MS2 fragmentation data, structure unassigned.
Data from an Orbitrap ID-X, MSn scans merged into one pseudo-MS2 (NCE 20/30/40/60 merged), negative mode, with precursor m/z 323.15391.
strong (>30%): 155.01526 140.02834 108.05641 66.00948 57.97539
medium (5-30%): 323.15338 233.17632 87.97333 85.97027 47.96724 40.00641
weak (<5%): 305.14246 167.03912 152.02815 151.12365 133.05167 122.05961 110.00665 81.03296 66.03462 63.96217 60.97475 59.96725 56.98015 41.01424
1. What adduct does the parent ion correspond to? [M-H]-
2. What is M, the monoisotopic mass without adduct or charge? 324.1620
3. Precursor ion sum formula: C15H23N4O2S-
4. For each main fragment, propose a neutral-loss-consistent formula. 140.02834 C5H6N3S-; 108.05641 C5H6N3-; 66.00948 C2N3-; 57.97539 CNS-; 47.96724 OS-
5. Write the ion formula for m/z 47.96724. OS-
6. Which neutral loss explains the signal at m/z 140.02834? C10H17NO2
7. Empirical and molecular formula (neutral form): C15H24N4O2S
8. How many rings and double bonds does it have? 6
9. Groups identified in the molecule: amide
10. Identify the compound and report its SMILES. CC1CCCC(NC(=O)C[S+]([O-])c2n[nH]c(C3CC3)n2)C1C
